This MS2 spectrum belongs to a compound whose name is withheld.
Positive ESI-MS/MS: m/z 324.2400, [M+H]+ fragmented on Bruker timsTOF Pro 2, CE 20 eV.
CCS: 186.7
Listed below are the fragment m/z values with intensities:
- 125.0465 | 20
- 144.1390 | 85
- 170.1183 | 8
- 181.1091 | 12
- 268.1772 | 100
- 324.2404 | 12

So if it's [M+H]+, the molecule itself is 324.2400 - 1.0073 = 323.2327 Da.
Formula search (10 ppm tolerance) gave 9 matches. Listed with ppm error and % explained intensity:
C16H29N5O2 +1.9 ppm, 100%
C14H34N3O3P -3.3 ppm, 96%
C15H34ClN3O2 -3.8 ppm, 96%
C16H29N5O2 accounts for the largest share of fragment intensity and is selected (+1.9 ppm, RDBE 5).
What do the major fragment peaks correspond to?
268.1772 C12H22N5O2+, loss of butene (C4H8)
181.1091 C8H13N4O+, loss of C8H17NO
170.1183 C9H16NO2+, loss of C7H14N4
144.1390 C8H18NO+, loss of C8H12N4O
125.0465 C4H5N4O+, loss of C12H25NO
Parts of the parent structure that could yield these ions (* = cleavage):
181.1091 *C(=O)NCc1ncnn1C(C)(C)C
170.1183 *C(=O)N1CCC(OCC(C)C)C1
144.1390 *N1CCC(OCC(C)C)C1
125.0465 *C(=O)NCc1ncnn1*
Compound: N-[(1-tert-butyl-1H-1,2,4-triazol-5-yl)methyl]-3-(2-methylpropoxy)pyrrolidine-1-carboxamide. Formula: C16H29N5O2. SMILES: n1(C(C)(C)C)ncnc1CNC(=O)N1CCC(OCC(C)C)C1.
